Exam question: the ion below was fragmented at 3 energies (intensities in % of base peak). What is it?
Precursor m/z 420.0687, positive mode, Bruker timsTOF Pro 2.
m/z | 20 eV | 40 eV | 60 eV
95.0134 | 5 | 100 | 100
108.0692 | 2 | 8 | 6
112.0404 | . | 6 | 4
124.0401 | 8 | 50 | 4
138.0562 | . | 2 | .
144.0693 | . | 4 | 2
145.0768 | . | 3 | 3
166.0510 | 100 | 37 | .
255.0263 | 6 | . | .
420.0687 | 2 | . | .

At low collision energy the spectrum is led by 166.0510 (C8H8NO3+); at high energy, 95.0134 (C5H3O2+) takes over.
Adduct	[M+H]+
Formula	C18H17N3O5S2
Name	3-[(furan-3-yl)formamido]-N-[2-(thiophene-2-sulfonamido)phenyl]propanamide
Smiles	O=C(CCNC(=O)c1ccoc1)Nc1ccccc1NS(=O)(=O)c1cccs1
